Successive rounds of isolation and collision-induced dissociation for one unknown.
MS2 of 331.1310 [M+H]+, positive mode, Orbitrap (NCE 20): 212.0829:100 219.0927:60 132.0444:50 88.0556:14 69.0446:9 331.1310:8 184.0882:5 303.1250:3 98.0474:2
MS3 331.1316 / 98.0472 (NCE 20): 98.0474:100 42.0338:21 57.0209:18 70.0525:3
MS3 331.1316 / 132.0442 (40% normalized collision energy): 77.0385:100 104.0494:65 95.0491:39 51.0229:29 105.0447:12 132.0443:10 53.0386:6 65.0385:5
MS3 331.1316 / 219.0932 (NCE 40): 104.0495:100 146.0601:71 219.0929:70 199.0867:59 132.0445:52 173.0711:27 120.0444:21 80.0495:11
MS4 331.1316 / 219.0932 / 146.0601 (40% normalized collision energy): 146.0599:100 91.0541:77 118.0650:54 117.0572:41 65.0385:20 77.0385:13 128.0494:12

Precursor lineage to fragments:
C15H16FN6O2+, minus C11H10FN4O gives C4H6N2O+
MolecularFormula: C15H15FN6O2. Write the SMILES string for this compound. Cc1noc(C2CC(F)CN2C(=O)Cn2nnc3ccccc32)n1.
